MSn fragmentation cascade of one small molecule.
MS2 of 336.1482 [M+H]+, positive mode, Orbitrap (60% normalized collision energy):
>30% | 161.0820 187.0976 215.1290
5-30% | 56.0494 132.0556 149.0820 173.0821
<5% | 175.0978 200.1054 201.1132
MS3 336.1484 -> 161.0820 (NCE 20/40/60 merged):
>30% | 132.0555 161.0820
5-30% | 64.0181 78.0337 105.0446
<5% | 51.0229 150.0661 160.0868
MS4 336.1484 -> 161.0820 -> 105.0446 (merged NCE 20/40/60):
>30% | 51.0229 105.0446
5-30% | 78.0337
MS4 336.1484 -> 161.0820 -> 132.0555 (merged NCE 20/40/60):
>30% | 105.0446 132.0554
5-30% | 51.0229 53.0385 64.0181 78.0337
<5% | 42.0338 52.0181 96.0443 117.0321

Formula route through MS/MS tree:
C15H22N5O2S+ -(C7H13NO2S)-> C8H9N4+ -(C2H4N2)-> C6H5N2+
C15H22N5O2S+ -(C7H13NO2S)-> C8H9N4+ -(CH3N)-> C7H6N3+
1. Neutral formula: C15H21N5O2S
2. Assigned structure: Cn1ccc2c(N3CCCC(NS(=O)(=O)C4CC4)C3)ncnc21
3. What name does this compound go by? N-(1-{7-methyl-7H-pyrrolo[2,3-d]pyrimidin-4-yl}piperidin-3-yl)cyclopropanesulfonamide
